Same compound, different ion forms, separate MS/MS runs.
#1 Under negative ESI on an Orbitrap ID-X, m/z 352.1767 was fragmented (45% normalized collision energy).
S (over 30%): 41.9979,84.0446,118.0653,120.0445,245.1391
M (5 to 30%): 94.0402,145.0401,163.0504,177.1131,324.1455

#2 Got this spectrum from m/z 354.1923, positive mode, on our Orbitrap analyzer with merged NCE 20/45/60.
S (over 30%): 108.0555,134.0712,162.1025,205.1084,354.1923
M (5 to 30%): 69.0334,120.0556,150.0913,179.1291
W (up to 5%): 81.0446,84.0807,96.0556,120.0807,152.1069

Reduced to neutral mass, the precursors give 353.1840 from 352.1767 as [M-H]-, 353.1850 from 354.1923 as [M+H]+.
- Predicted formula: C19H23N5O2
- Which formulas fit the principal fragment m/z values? from the [M+H]+ precursor, 205.1084 C10H13N4O+, 179.1291 C9H15N4+, 162.1025 C9H12N3+, 134.0712 C7H8N3+, 108.0555 C5H6N3+
- Candidate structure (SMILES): O=C(NC1CCCN(c2cccnn2)C1)C1CCOC1c1cccnc1
